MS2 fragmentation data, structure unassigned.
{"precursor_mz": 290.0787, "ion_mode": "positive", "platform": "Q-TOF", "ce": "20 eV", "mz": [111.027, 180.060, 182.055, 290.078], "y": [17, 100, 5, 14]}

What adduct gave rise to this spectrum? [M+H]+. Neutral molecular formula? C14H15N3S2. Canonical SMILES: Cc1sc2ncnc(NC(C)c3cccs3)c2c1C. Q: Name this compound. 5,6-dimethyl-N-[1-(thiophen-2-yl)ethyl]thieno[2,3-d]pyrimidin-4-amine.
